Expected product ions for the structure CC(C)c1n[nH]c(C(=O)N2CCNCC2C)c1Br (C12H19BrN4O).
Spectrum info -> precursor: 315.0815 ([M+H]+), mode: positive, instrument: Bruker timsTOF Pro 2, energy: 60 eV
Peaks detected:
MID-SIZE PEAKS (5-30%): 79.0546 / 93.0454 / 119.0476 / 143.9320 / 144.9402 / 144.9529 / 183.9504 / 197.9666 / 213.9977 | BIG PEAKS (above 30% of base peak): 171.9637 / 199.9582 / 214.9818
